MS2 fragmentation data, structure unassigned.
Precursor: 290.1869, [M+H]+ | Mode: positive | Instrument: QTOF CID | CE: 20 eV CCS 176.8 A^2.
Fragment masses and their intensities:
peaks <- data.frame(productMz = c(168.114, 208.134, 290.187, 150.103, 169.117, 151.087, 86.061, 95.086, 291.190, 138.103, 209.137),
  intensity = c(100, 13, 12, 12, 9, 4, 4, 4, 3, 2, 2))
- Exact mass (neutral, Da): 289.1790
- Elemental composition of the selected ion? C16H24N3O2+
- Major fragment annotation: 208.134 C12H18NO2+, 168.114 C8H14N3O+, 151.087 C8H11N2O+, 150.103 C8H12N3+, 86.061 C4H8NO+
- What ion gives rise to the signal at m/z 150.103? C8H12N3+
- Which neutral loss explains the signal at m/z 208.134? C4H6N2
- What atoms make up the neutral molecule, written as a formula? C16H23N3O2
- RDBE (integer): 7
- Functional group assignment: amide, pyrazole
- Candidate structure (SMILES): Cn1cc(C2OCCC2NC(=O)CC2=CCCCC2)cn1
